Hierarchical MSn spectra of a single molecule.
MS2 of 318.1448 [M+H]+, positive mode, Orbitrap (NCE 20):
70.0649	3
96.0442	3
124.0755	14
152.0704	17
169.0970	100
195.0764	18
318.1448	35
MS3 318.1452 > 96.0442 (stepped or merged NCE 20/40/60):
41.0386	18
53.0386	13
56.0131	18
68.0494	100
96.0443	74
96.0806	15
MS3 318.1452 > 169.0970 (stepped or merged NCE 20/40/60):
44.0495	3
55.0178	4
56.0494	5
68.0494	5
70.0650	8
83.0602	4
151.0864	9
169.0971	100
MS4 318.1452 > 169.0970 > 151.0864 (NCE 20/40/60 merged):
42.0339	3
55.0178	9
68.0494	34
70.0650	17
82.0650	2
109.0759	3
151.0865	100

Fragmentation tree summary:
C16H20N3O4+ -(C11H14N2O3)-> C5H6NO+
C16H20N3O4+ -(C8H7NO2)-> C8H13N2O2+ -(H2O)-> C8H11N2O+
Question: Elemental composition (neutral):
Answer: C16H19N3O4
Question: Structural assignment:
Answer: COc1ccc(NC(=O)N2CC(CN3C(=O)CCC3=O)C2)cc1
